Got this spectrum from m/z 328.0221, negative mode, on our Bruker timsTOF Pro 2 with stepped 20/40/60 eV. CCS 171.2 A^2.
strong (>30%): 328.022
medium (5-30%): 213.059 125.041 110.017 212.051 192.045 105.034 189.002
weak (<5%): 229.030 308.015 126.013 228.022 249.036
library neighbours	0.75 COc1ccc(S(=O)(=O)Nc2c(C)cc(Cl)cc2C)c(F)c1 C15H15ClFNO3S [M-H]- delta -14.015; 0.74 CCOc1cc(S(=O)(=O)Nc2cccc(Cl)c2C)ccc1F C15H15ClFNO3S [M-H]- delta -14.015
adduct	[M-H]-
candidate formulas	C14H13ClFNO3S (+1.5 ppm), C9H13ClF5NO2S (+5.5 ppm), C9H5F2N7O5 (-8.0 ppm); 98 CHNOPSFCl formulas within 10 ppm
formula	C14H13ClFNO3S
smiles	O=S(=O)(Nc1ccc(Cl)cc1C)c1ccc(OC)cc1F
